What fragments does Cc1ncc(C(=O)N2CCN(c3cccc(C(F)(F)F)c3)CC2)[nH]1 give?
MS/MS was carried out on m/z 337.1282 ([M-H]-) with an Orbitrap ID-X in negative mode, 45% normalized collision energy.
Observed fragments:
[41.998, 0.20] CNO-
[68.014, 0.04] C3H2NO-
[81.045, 1.00] C4H5N2-
[150.067, 0.29] C7H8N3O-
[160.037, 0.99] C7H5F3N-
[161.021, 0.05]
[165.045, 0.03]
[176.082, 0.04] C9H10N3O-
[185.051, 0.08]
[186.053, 0.05] C9H7F3N-
[229.095, 0.23] C11H12F3N2-
[268.070, 0.18]
